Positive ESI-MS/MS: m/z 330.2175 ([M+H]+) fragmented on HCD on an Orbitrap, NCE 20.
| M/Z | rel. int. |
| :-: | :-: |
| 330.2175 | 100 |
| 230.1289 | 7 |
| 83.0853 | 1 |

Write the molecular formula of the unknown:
C19H27N3O2
Known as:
2,6-Bis((R)-4-isobutyl-4,5-dihydrooxazol-2-yl)pyridine
Proposed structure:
CC(C)CC1COC(c2cccc(C3=NC(CC(C)C)CO3)n2)=N1
